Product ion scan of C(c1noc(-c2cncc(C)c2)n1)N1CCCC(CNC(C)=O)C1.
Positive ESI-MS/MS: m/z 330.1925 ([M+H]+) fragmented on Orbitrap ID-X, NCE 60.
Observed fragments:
Abundant (>30%): 58.0649 [C3H8N+],95.0237 [C4H3N2O+] | Less abundant (5-30%): 113.0343,108.0554 [C5H6N3+],155.0812,150.1023 [C8H12N3+],96.0805 [C6H10N+],110.0961 [C7H12N+] | Low abundance (<5%): 169.1336 [C9H17N2O+],136.0867 [C7H10N3+],98.0962 [C6H12N+],84.0804 [C5H10N+]
